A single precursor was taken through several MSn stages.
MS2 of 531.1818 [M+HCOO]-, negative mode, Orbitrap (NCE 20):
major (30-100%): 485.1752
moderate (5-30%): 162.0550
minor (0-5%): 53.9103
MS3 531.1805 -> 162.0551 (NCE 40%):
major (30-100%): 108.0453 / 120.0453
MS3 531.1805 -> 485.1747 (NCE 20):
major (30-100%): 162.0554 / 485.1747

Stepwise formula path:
C27H27N6O4S- -(C18H19N5O2S)-> C9H8NO2-
C27H27N6O4S- -(CH2O2)-> C26H25N6O2S-
What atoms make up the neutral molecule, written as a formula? C26H26N6O2S. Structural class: Organoheterocyclic compounds > Diazinanes > Piperazines. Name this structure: Olmutinib. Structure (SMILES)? C=CC(=O)Nc1cccc(Oc2nc(Nc3ccc(N4CCN(C)CC4)cc3)nc3ccsc23)c1.
